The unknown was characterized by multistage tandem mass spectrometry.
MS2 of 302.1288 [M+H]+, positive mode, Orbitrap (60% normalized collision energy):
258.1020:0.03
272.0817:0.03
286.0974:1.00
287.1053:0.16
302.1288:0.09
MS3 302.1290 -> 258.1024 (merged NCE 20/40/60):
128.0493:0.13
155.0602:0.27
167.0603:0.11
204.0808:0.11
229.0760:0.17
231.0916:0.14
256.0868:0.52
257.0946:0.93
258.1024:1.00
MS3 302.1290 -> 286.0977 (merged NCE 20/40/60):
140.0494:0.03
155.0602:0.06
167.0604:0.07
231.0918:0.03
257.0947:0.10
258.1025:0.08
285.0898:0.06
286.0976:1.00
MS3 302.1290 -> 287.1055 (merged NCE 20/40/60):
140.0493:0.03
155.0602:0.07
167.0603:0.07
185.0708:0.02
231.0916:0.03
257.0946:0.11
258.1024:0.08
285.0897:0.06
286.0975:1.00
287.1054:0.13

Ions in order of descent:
C19H16N3O+ -(C2H4O)-> C17H12N3+
C19H16N3O+ -(CH4)-> C18H12N3O+
C19H16N3O+ -(CH3)-> C18H13N3O+
Question: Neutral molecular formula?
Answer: C19H15N3O
Question: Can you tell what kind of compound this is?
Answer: Diazanaphthalenes
Question: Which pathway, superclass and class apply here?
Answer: Alkaloids / Tryptophan alkaloids
Question: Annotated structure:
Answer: CN1C2=C3N=c4ccccc4=C3CCN2C(=O)c2ccccc21
Question: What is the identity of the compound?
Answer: Dehydroevodiamine
